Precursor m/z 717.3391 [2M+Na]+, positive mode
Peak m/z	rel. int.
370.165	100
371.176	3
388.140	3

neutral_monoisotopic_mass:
347.1746
MolecularFormula:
C20H21N5O
Instrument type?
Bruker timsTOF Pro 2
Energy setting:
20/40/60 eV combined
CCS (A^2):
256.7
